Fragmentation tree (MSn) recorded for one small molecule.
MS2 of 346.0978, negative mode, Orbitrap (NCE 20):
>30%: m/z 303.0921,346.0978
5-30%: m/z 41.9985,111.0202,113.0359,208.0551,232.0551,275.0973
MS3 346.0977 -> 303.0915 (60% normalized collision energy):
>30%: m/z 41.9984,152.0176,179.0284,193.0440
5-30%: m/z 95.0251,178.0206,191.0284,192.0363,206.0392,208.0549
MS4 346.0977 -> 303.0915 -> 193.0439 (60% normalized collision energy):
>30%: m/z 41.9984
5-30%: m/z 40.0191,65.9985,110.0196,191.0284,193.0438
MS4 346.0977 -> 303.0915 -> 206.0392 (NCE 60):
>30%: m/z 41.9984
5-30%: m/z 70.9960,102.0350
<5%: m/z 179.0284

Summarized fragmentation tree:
C15H16N5O3S- -(CHNO)-> C14H15N4O2S- -(C5H6N2O)-> C9H9N2OS-
C15H16N5O3S- -(CHNO)-> C14H15N4O2S- -(C5H7NO)-> C9H8N3OS-
adduct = [M-H]-
formula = C15H17N5O3S
smiles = Cc1sc2nc(CN3CCN4C(=O)NC(=O)C4C3)[nH]c(=O)c2c1C
